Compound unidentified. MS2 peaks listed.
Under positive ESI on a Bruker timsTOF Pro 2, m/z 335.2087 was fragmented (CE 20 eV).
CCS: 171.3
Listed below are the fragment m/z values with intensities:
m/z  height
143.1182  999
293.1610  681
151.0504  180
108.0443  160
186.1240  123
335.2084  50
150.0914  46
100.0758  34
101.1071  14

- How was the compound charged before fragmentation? [M+H]+
- Monoisotopic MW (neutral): 334.2005
- Interpreted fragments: 293.1610 C14H21N4O3+; 186.1240 C8H16N3O2+; 151.0504 C7H7N2O2+; 150.0914 C9H12NO+; 143.1182 C7H15N2O+; 108.0443 C6H6NO+; 100.0758 C5H10NO+
- Identify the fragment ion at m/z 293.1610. C14H21N4O3+
- Name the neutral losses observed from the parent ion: C3H6 (propene) to 293.1610
- Deduce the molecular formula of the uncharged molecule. C17H26N4O3
- Substructures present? amide; urea; pyridine
- SMILES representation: CC(=O)N1CCCN(C(=O)NCc2cccnc2OC(C)C)CC1
- Annotated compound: 4-acetyl-N-{[2-(propan-2-yloxy)pyridin-3-yl]methyl}-1,4-diazepane-1-carboxamide
